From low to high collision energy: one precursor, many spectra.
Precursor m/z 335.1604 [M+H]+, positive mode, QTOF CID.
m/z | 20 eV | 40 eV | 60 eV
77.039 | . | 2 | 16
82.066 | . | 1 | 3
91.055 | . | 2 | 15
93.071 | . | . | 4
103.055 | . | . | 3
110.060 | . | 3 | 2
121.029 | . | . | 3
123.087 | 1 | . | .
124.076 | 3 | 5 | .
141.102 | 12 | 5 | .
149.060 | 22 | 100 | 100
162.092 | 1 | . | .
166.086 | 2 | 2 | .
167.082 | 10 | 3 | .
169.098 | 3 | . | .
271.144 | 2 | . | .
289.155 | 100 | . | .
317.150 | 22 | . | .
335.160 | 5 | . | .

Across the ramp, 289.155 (C16H21N2O3+) is the base peak at the low end and 149.060 (C9H9O2+) at the high end.
formula	C17H22N2O5
smiles	CNC(=O)C1CCC(C(=O)O)N(C(=O)c2occ3c2CCCC3)C1
